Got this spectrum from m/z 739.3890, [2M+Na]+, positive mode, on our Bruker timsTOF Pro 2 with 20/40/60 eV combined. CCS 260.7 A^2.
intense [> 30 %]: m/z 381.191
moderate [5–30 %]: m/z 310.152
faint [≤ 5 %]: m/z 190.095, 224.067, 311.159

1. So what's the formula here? C19H26N4O3
2. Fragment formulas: 381.191 C19H26N4NaO3+
3. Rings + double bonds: 9
4. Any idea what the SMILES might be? C1(NC(=O)C2CCCN2C(=O)c2ccccc2)CCN(C(=O)NCC)C1
